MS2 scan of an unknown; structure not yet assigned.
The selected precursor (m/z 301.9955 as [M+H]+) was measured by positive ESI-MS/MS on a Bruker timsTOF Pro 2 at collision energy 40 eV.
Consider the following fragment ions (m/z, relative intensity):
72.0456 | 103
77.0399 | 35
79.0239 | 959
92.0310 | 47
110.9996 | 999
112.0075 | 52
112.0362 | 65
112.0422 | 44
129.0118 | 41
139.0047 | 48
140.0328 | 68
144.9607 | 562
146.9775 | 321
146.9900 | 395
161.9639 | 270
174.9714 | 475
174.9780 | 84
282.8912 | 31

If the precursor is [M+H]+, then M = 301.9955 - 1.0073 = 300.9882 Da.
Elemental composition C10H8Cl2F3NO2 (-0.6 ppm, RDBE 5), picked from 52 formulas within 10 ppm.
Reading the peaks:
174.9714 C7H5Cl2O+, loss of C3H4F3NO
161.9639 C6H4Cl2O+, loss of C4H5F3NO
144.9607 C6H3Cl2+, loss of C4H6F3NO2
110.9996 C6H4Cl+, loss of C4H5ClF3NO2
79.0239 C2H3F2N+, loss of C8H6Cl2FO2
Fragments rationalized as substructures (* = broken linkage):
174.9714 *COc1ccc(Cl)cc1Cl
161.9639 *Oc1ccc(Cl)cc1Cl
144.9607 *c1ccc(Cl)cc1Cl
ID: O=C(COc1ccc(Cl)cc1Cl)NCC(F)(F)F  FORMULA: C10H8Cl2F3NO2
